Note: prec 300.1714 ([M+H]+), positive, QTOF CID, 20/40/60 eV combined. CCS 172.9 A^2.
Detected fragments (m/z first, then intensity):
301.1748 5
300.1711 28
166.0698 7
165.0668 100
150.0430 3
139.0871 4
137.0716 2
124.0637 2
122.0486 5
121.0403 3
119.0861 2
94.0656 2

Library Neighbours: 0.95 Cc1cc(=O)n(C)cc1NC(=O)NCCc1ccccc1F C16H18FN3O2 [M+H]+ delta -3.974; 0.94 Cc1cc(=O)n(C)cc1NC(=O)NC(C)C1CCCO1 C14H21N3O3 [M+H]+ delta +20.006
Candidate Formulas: C10H21N9S (+0.2 ppm), C14H22FN3O3 (-1.3 ppm), C17H21N3O2 (+2.5 ppm), C11H23F2N3O4 (-5.1 ppm), C10H18FN9O (+7.7 ppm); 22 CHNOPSFCl formulas within 10 ppm
Formula: C17H21N3O2
Smiles: Cc1ccc(CCNC(=O)Nc2cn(C)c(=O)cc2C)cc1
